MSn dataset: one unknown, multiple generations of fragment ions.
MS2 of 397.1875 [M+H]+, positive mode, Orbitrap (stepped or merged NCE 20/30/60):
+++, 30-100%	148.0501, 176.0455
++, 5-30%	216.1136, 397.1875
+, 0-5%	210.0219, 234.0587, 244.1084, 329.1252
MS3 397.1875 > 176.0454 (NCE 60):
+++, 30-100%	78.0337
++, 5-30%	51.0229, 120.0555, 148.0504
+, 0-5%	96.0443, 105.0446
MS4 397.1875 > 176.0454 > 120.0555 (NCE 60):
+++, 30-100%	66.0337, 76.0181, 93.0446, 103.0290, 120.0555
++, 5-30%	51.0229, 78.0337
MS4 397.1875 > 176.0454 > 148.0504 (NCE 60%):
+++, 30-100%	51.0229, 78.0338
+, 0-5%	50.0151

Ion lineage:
C21H25N4O4+ -(C13H19NO2)-> C8H6N3O2+ -(C2O2)-> C6H6N3+
C21H25N4O4+ -(C13H19NO2)-> C8H6N3O2+ -(CO)-> C7H6N3O+
1. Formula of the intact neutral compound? C21H24N4O4
2. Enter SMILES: COc1ccc(OC)c(NC(=O)Cn2c(=O)n(C3CCCC3)c3ncccc32)c1
3. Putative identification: 2-{3-CYCLOPENTYL-2-OXO-1H,2H,3H-IMIDAZO[4,5-B]PYRIDIN-1-YL}-N-(2,5-DIMETHOXYPHENYL)ACETAMIDE
